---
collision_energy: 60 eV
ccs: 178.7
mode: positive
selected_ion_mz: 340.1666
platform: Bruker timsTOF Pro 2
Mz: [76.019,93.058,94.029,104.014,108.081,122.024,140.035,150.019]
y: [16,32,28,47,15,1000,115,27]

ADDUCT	[M+H]+
NEUTRAL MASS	339.1583
FORMULA	C19H21N3O3
FRAGMENTS	122.024 C6H4NO2+, 104.014 C6H2NO+, 93.058 C6H7N+
NAME	4-{4-[methyl(phenyl)amino]piperidine-1-carbonyl}pyridine-2-carboxylic acid
SMILES	CN(c1ccccc1)C1CCN(C(=O)c2ccnc(C(=O)O)c2)CC1
